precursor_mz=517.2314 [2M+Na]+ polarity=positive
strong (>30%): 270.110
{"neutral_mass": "247.1208", "formula": "C14H17NO3", "precursor_ion": "C28H34N2NaO6+", "rdbe": "7", "instrument": "Bruker timsTOF Pro 2", "collision_energy": "40 eV", "ccs": "228.0"}
